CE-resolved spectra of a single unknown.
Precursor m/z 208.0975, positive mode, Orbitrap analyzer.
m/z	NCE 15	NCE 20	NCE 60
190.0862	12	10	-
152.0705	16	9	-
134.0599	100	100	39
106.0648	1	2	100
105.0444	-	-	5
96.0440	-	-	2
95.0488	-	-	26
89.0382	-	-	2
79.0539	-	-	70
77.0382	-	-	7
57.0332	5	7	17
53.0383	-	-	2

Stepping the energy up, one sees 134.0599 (C8H8NO+) lose its lead to 106.0648 (C7H8N+).
adduct	[M+H]+
fragments	190.0862 C11H12NO2+, 152.0705 C8H10NO2+, 134.0599 C8H8NO+, 106.0648 C7H8N+, 95.0488 C6H7O+, 79.0539 C6H7+, 57.0332 C3H5O+
formula	C11H13NO3
smiles	CCC(=O)Nc1ccc(C)cc1C(=O)O
